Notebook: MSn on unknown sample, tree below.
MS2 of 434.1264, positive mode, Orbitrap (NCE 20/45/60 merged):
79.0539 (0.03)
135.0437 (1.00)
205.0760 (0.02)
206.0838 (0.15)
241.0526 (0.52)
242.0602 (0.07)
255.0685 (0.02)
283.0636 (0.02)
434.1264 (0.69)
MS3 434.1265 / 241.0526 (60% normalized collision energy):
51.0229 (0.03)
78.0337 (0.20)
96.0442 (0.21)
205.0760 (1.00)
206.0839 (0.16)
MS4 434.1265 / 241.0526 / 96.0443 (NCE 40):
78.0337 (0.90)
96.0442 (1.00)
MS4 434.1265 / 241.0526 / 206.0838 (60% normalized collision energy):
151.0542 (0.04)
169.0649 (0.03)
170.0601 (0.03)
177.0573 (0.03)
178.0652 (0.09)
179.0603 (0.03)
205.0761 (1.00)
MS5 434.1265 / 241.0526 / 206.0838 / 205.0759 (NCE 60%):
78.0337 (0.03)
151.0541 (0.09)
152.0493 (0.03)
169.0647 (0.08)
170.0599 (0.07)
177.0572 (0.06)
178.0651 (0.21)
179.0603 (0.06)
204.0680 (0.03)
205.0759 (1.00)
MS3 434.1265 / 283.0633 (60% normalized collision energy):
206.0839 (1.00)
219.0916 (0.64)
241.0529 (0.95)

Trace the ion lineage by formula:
C24H21ClN3O3+, minus C10H11NO3 gives C14H10ClN2+, minus Cl gives C14H10N2+, minus H gives C14H9N2+
C24H21ClN3O3+, minus C8H9NO2 gives C16H12ClN2O+
1. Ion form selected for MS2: [M+H]+
2. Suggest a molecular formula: C24H20ClN3O3
3. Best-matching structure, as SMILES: O=C(CCc1c(-c2ccc(Cl)cc2)nc2ccccn12)NCc1ccc2c(c1)OCO2
4. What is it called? N-[(2H-1,3-BENZODIOXOL-5-YL)METHYL]-3-[2-(4-CHLOROPHENYL)IMIDAZO[1,2-A]PYRIDIN-3-YL]PROPANAMIDE
